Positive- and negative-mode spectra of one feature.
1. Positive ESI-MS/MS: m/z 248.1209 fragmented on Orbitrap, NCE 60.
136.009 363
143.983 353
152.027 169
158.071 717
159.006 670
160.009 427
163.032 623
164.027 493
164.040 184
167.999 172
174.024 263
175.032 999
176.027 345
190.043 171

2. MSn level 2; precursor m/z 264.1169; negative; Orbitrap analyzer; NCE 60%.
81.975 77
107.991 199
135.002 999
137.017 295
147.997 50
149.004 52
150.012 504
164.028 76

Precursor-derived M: 265.1242 from 248.1209 as [M+H-H2O]+, 265.1242 from 264.1169 as [M-H]-.
What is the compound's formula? C13H19N3OS. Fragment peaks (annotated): from the [M+H-H2O]+ precursor, 175.032 C9H7N2S+, 164.027 C7H6N3S+, 163.032 C8H7N2S+, 160.009 C8H4N2S+, 136.009 C6H4N2S+. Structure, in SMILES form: CC(C)(C)CC(O)CNc1ncnc2ccsc12.
